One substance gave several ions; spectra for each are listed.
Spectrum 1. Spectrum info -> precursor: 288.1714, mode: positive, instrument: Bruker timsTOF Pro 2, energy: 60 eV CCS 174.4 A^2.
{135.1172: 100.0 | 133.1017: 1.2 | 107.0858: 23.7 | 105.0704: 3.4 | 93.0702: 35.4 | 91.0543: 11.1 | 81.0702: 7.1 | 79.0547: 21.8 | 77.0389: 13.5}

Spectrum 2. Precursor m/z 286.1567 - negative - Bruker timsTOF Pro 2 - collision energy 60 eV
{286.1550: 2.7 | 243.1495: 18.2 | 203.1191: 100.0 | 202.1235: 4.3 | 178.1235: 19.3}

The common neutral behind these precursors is 287.1641 from 288.1714 as [M+H]+; 287.1640 from 286.1567 as [M-H]-.
formula	C16H21N3O2
fragments	from the [M-H]- precursor, 178.1235 C11H16NO-
smiles	[nH]1c(C)cc(NC(=O)C23CC4CC(CC(C4)C2)C3)nc1=O
